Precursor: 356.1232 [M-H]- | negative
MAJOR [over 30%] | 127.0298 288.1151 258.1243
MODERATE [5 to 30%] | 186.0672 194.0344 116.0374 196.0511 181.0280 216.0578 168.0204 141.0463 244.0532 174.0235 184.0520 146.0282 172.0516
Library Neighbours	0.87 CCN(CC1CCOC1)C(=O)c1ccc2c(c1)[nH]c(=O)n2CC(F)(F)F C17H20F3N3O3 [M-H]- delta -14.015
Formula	C16H18F3N3O3
Fragments	288.1151 C15H15FN3O2-, 258.1243 C14H16N3O2-, 244.0532 C12H7FN3O2-, 196.0511 C11H6N3O-, 186.0672 C10H8N3O-, 174.0235 C9H3FN2O-, 168.0204 C9H2N3O-, 127.0298 C8H3N2-
Smiles	[nH]1c(=O)n(CC(F)(F)F)c2ccc(C(=O)N(C)CC3CCCO3)cc12
Instrument	Bruker timsTOF Pro 2
Collision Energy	60 eV
Ccs	183.1
